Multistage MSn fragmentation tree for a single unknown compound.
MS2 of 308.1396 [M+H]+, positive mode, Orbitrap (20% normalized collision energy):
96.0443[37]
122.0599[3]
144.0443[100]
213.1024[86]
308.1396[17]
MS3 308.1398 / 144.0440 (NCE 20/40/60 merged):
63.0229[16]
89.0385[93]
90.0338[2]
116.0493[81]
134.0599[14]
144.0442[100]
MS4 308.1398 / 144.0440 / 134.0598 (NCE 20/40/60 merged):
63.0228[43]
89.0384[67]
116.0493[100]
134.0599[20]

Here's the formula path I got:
C18H18N3O2+, minus C9H12N2O gives C9H6NO+
Formula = C18H17N3O2
Smiles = c1c(C(=O)N2CCC(Oc3ccncc3)C2)cn2ccccc12
